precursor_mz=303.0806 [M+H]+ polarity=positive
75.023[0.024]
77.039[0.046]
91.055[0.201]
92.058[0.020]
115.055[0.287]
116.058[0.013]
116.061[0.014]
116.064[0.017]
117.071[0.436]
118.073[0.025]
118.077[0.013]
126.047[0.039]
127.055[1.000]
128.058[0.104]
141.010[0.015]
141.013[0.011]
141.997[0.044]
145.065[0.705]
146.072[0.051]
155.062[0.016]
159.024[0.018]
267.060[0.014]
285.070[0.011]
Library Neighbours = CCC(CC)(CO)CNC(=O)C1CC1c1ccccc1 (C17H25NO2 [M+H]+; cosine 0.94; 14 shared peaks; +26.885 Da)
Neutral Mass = 302.0725
Formula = C15H14N2O3S
Diagnostic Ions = 91.055 = benzyl/tropylium, 77.039 = phenyl
Groups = carboxylic acid; amide; benzene ring; thiazole
Smiles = O=C(O)c1csc(CNC(=O)C2CC2c2ccccc2)n1
Name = 2-{[(2-phenylcyclopropyl)formamido]methyl}-1,3-thiazole-4-carboxylic acid
Instrument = Bruker timsTOF Pro 2
Collision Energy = stepped 20/40/60 eV
Ccs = 173.6
